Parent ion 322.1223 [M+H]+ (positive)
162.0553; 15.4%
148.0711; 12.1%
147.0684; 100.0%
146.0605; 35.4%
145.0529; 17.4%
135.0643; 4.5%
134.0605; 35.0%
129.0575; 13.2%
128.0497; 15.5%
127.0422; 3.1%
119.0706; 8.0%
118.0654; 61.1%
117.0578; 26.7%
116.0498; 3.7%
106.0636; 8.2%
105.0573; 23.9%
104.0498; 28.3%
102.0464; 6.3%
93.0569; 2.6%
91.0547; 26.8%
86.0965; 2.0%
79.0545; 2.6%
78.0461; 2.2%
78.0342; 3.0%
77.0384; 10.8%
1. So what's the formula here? C15H19N3O3S
2. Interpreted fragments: 147.0684 C9H9NO+, 146.0605 C9H8NO+, 118.0654 C8H8N+
3. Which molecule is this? N-(1-cyano-2,2-dimethylpropyl)-2-oxo-1,2,3,4-tetrahydroquinoline-6-sulfonamide
4. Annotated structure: CC(C)(C)C(C#N)NS(=O)(=O)c1ccc2c(c1)CCC(=O)N2
5. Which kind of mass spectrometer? Bruker timsTOF Pro 2
6. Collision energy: 60 eV
7. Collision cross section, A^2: 182.6
